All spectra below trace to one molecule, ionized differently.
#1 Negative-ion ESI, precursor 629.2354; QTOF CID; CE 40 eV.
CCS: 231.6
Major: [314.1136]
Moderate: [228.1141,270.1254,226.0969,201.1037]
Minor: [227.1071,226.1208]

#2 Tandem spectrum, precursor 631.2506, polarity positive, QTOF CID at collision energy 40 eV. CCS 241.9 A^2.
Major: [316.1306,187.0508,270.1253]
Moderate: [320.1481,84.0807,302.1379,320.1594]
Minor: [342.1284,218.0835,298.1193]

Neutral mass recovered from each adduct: 315.1213 from 629.2354 as [2M-H]-, 315.1217 from 631.2506 as [2M+H]+.
Based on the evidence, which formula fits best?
C16H17N3O4
Annotate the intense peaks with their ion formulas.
from the [2M+H]+ precursor, 316.1306 C16H18N3O4+; 270.1253 C15H16N3O2+; 187.0508 C10H7N2O2+; 84.0807 C5H10N+
SMILES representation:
Cc1nc(-c2cccc(C(=O)N3CCCCC3C(=O)O)c2)no1
